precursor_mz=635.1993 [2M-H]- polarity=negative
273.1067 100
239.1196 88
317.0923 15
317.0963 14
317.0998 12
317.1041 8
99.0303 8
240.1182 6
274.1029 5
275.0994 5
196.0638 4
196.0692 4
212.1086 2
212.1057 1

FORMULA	C16H18N2O3S
SMILES	CC(C)Cc1nc(C(=O)Nc2cccc(CC(=O)O)c2)cs1
INSTRUMENT	Bruker timsTOF Pro 2
COLLISION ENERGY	20/40/60 eV combined
CCS	241.0
